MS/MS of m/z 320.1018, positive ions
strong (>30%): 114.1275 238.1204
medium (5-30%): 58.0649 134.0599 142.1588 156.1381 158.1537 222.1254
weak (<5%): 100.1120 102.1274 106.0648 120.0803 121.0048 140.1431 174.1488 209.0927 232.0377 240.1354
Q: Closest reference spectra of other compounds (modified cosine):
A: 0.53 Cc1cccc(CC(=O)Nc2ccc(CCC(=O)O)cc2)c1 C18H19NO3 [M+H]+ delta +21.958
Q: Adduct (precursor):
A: [M+H]+
Q: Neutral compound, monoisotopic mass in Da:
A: 319.0950
Q: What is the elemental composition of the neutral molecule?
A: C9H23NO7P2
Q: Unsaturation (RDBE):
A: 0
Q: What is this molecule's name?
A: Ibandronic Acid
Q: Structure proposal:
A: CCCCCN(C)CCC(O)(P(=O)(O)O)P(=O)(O)O
Q: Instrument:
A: Orbitrap ID-X
Q: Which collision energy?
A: NCE 30%
